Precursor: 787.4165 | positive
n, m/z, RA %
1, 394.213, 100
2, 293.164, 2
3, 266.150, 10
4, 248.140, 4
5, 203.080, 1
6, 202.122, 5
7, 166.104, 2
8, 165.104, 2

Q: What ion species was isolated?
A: [2M+H]+
Q: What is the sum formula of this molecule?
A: C23H27N3O3
Q: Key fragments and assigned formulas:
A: 394.213 C23H28N3O3+; 266.150 C13H20N3O3+; 202.122 C13H16NO+
Q: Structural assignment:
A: CN(C)C(=O)c1cccc(NC(=O)CN2CCOC3(CCc4ccccc43)C2)c1
Q: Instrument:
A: Bruker timsTOF Pro 2
Q: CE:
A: 40 eV
Q: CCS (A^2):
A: 279.9
